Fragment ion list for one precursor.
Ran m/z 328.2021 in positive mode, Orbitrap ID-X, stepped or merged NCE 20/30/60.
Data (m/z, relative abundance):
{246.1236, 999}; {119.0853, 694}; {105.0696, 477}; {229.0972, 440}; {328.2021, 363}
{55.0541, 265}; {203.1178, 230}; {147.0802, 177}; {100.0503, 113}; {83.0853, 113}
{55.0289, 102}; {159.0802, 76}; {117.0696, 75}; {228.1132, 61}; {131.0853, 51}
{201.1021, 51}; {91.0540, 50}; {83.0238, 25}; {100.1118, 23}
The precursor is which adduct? [M+H]+
Elemental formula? C19H25N3O2
Which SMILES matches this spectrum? Cc1cccc(CCc2nc(CC(=O)NC3CCCCC3)no2)c1
